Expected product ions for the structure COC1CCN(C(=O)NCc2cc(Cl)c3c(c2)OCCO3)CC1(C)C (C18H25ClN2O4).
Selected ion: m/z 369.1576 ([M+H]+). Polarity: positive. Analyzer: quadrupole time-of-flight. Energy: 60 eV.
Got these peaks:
70.0655 24
75.0231 15
83.0856 14
91.0545 46
102.0468 9
110.9998 20
112.1124 28
127.0310 8
138.9946 14
155.0262 35
157.0053 80
165.0103 22
183.0212 100
